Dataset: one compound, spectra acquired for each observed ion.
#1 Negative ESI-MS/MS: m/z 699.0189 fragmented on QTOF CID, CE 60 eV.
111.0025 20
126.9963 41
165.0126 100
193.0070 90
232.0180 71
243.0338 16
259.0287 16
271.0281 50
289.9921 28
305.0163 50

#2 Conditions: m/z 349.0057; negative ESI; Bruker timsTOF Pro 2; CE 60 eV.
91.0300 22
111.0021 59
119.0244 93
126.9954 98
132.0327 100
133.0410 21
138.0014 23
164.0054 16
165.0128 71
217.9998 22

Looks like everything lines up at 350.0131 from 699.0189 as [2M-H]-, 350.0130 from 349.0057 as [M-H]- neutral.
1. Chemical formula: C15H11ClN2O4S
2. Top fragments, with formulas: from the [2M-H]- precursor, 165.0126 C7H5N2OS-; 126.9963 C6H4ClO-; 111.0025 C4H3N2S-
3. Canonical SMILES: O=C(NCc1nc(C(=O)O)cs1)C1=Cc2cc(Cl)ccc2OC1
